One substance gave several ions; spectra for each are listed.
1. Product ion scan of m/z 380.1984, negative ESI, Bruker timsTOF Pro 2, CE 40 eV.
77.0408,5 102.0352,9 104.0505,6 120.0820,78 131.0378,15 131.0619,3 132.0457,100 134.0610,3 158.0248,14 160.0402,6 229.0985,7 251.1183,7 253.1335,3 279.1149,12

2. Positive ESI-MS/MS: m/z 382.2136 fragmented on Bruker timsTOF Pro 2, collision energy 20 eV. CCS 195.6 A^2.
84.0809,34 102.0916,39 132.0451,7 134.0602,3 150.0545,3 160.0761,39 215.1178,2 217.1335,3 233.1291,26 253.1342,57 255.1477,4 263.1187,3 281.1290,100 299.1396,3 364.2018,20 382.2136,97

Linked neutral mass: 381.2057 from 380.1984 as [M-H]-; 381.2063 from 382.2136 as [M+H]+
Which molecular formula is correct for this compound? C22H27N3O3
Give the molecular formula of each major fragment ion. from the [M+H]+ precursor, 281.1290 C17H17N2O2+; 253.1342 C16H17N2O+; 160.0761 C10H10NO+; 102.0916 C5H12NO+; 84.0809 C5H10N+
Write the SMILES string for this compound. Cc1c(C)cccc1NC(=O)CNc1ccccc1C(=O)N1CCCC1CO
Record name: N-(2,3-dimethylphenyl)-2-({2-[2-(hydroxymethyl)pyrrolidine-1-carbonyl]phenyl}amino)acetamide
